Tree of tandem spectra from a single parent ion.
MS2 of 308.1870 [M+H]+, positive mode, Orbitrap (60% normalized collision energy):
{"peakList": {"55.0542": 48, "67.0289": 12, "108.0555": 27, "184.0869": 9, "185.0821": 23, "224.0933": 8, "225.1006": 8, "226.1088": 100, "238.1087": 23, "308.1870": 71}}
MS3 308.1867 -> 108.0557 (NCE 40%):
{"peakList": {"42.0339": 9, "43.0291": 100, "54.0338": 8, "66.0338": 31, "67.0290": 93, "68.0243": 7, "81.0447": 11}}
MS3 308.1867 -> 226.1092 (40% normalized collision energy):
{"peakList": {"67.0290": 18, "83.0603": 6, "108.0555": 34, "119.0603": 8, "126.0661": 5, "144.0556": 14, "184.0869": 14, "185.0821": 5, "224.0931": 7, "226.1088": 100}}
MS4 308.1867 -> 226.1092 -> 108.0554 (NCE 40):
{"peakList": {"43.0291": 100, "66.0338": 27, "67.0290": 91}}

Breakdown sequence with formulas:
C18H22N5+ -(C6H10)-> C12H12N5+
formula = C18H21N5
smiles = Cc1cc(N2CCCCC2C)n2nc(-c3ccccc3)nc2n1
name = 2-METHYL-1-{5-METHYL-2-PHENYL-[1,2,4]TRIAZOLO[1,5-A]PYRIMIDIN-7-YL}PIPERIDINE
